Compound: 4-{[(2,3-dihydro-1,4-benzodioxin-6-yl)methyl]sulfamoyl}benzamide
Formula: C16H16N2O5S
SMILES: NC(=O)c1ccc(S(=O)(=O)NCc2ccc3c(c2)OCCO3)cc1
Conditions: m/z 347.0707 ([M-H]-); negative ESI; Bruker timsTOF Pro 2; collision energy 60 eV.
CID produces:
63.963 : 2 <O2S->,
93.035 : 26 <C6H5O->,
107.014 : 3 <C6H3O2->,
117.047 : 2,
118.031 : 6 <C7H4NO->,
120.046 : 100 <C7H6NO->,
136.041 : 43 <C7H6NO2->,
184.005 : 3
Collision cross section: 180.4
